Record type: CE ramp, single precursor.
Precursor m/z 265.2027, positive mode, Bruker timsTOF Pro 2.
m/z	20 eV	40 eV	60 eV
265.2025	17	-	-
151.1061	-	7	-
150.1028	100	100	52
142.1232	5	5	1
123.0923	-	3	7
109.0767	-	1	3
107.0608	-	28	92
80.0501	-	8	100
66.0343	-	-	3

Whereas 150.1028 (C8H12N3+) is the most intense fragment under gentle conditions, 80.0501 (C5H6N+) prevails under harsh ones.
Q: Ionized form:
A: [M+H]+
Q: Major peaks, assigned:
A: 150.1028 C8H12N3+, 107.0608 C6H7N2+, 80.0501 C5H6N+
Q: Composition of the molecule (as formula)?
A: C14H24N4O
Q: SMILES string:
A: Cc1cnc(C)c(NCCN2CCOC(C)(C)C2)n1
